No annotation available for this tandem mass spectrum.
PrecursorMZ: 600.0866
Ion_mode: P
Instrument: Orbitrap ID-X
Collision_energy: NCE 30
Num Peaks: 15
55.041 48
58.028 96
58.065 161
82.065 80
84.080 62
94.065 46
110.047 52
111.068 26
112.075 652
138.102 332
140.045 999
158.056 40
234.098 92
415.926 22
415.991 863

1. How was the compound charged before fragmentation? [M]+
2. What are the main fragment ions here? 415.991 C17H12BrClN5O+; 234.098 C10H12N5O2+; 138.102 C7H12N3+; 112.075 C6H10NO+; 58.065 C3H8N+
3. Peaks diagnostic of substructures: 58.065 = dimethyliminium
4. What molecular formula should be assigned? C24H24BrClN9O3+
5. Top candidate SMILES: Cn1cnc([N+](=O)[O-])c1C[N+](C)(C)CC=CC(=O)Nc1cc2c(Nc3ccc(Cl)c(Br)c3)ncnc2cn1
6. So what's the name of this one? Tarloxotinib
